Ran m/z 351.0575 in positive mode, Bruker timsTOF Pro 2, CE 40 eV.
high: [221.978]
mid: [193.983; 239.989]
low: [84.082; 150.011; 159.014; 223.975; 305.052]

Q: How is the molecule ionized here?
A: [M+H]+
Q: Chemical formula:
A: C16H15ClN2O3S
Q: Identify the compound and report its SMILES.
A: CC1(C(=O)O)CCN(C(=O)c2csc(-c3cccc(Cl)c3)n2)C1
